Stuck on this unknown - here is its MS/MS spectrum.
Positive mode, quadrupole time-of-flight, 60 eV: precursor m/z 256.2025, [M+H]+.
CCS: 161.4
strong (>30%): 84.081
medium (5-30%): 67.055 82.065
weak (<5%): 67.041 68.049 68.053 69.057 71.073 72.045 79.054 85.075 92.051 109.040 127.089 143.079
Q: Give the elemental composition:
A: C13H25N3O2
Q: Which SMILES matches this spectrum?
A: CCNC(=O)NC1CCN(C(=O)CC(C)C)CC1
Q: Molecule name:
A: 3-ethyl-1-[1-(3-methylbutanoyl)piperidin-4-yl]urea
